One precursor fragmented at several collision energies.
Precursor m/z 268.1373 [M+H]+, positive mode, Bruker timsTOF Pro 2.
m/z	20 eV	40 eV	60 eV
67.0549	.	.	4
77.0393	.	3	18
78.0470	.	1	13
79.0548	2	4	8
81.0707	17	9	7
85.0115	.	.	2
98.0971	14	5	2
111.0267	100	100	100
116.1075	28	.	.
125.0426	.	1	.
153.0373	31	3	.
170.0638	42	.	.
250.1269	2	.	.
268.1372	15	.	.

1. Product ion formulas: 170.0638 C8H12NOS+; 153.0373 C8H9OS+; 116.1075 C6H14NO+; 111.0267 C6H7S+; 98.0971 C6H12N+; 81.0707 C6H9+; 78.0470 C6H6+; 77.0393 C6H5+
2. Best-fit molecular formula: C14H21NO2S
3. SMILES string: Cc1ccc(CCC(=O)NC2(CO)CCCC2)s1
